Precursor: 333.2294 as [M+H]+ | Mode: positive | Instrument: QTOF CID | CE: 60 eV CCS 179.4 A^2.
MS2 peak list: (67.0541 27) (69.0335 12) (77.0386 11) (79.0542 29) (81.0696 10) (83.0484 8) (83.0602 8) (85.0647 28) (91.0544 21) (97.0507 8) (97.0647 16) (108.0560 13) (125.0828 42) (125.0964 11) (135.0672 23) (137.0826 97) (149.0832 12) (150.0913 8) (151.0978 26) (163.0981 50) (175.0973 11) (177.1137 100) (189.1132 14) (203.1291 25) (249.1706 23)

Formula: C18H28N4O2
Groups: aniline nitrogen, pyrrolidine
Smiles: C1COC(Cn2c(C3CC3)nnc2N2CCCC2C2CCCO2)C1
